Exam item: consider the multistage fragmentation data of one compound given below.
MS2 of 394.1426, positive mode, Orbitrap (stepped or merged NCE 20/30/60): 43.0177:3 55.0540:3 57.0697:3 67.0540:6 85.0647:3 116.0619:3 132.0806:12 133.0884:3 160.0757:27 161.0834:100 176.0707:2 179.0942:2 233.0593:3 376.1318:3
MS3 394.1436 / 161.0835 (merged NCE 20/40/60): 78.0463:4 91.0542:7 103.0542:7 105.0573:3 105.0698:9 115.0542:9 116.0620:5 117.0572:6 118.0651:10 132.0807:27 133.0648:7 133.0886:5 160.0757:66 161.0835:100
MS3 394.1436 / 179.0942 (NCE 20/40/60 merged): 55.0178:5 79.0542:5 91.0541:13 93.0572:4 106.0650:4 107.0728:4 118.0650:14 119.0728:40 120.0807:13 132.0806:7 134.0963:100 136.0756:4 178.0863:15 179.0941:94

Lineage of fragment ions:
C18H24N3O5S+, minus C8H13N2O4S gives C10H11NO+
C18H24N3O5S+, minus C8H11N2O3S gives C10H13NO2+
Which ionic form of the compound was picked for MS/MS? [M+H]+
Empirical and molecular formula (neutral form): C18H23N3O5S
What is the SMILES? c1cc(CCC(=O)O)cc(N(C)S(=O)(=O)c2cnn(C3CCOCC3)c2)c1
